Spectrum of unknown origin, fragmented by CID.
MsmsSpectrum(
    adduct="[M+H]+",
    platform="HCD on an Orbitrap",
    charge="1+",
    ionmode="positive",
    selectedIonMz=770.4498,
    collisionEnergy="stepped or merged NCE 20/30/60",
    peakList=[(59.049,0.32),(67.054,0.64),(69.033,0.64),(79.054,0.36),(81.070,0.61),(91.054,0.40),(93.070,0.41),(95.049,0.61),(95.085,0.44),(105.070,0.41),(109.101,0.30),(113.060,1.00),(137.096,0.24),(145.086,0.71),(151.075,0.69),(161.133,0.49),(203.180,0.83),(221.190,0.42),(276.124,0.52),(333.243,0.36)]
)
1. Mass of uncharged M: 769.4401
2. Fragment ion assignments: 151.075 C9H11O2+; 145.086 C7H13O3+; 113.060 C6H9O2+; 69.033 C4H5O+; 67.054 C5H7+
3. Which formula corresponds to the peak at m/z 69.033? C4H5O+
4. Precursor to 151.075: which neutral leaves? C34H53NO9
5. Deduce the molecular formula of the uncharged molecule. C43H63NO11
6. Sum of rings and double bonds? 13
7. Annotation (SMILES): C1(=NO)C(C)=CC2C(=O)OC3CC(CC=C(C)C(OC4CC(OC)C(O)C(C)O4)C(C)C=CC=C4COC1C42O)OC1(CCC(C)C(C2CCCCC2)O1)C3
8. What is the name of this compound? selamectin
